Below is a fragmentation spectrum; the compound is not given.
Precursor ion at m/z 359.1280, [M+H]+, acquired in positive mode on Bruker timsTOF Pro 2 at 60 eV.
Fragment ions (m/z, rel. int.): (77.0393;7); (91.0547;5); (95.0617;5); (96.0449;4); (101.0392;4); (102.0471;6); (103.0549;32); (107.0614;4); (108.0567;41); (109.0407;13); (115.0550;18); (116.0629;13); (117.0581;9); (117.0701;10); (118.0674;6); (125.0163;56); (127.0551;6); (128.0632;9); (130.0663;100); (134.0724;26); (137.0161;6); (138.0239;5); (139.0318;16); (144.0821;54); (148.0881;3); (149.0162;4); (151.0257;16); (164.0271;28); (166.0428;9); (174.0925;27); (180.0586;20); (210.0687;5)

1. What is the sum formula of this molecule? C18H19ClN4O2
2. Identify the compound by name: 2-(2-chlorophenyl)-4-{[3-(1-methyl-1H-pyrazol-4-yl)-1,2-oxazol-5-yl]methyl}morpholine
3. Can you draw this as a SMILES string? Cn1cc(-c2cc(CN3CCOC(c4ccccc4Cl)C3)on2)cn1
